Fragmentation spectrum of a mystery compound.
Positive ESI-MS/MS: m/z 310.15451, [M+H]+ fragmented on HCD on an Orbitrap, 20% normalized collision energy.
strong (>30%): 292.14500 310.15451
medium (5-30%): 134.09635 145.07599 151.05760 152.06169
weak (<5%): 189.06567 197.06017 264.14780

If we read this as [M+H]+, the neutral should be 310.15451 - 1.0073 = 309.1472 Da.
Tolerance 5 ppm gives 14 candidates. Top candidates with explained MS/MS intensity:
C8H17F2N9O2 -0.3 ppm, 66%
C18H19N3O2 -1.6 ppm, 72%
C9H21FN7O2P -2.0 ppm, 60%
Taking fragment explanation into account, C18H19N3O2 ranks highest (-1.6 ppm; RDBE 11).
Given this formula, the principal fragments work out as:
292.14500 C18H18N3O+, loss of water (H2O)
145.07599 C9H9N2+, loss of C9H11NO2
134.09635 C9H12N+, loss of C9H8N2O2
Fragmentation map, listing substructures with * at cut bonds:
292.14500 *Cc1nc2ccccc2n1CC(=O)N(CC)c1ccccc1
145.07599 *Cc1nc2ccccc2n1C*
Candidate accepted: CCN(C(=O)Cn1c(CO)nc2ccccc21)c1ccccc1, C18H19N3O2.
